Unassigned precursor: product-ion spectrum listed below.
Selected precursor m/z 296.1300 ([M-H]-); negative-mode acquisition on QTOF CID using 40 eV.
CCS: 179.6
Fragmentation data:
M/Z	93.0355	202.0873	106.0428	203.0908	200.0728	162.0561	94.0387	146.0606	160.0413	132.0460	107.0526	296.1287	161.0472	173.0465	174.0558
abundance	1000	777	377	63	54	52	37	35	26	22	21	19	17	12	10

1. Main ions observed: 202.0873 C12H12NO2-, 200.0728 C12H10NO2-, 162.0561 C9H8NO2-, 106.0428 C7H6O-, 93.0355 C6H5O-
2. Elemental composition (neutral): C18H19NO3
3. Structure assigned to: 2-methyl-5-[(3S)-3-phenoxypyrrolidine-1-carbonyl]phenol
4. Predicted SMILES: Cc1ccc(C(=O)N2CCC(Oc3ccccc3)C2)cc1O
